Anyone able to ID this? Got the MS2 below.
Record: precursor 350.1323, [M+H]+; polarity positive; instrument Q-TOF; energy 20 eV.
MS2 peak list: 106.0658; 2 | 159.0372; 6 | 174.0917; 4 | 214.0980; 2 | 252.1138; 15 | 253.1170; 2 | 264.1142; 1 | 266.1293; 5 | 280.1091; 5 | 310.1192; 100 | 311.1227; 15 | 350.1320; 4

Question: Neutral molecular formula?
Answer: C17H17F2N3O3
Question: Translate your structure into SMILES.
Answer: Cn1ncc(C(=O)OCC2CC(=O)N(c3ccccc3)C2)c1C(F)F
Question: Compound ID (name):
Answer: (5-oxo-1-phenylpyrrolidin-3-yl)methyl 5-(difluoromethyl)-1-methyl-1H-pyrazole-4-carboxylate
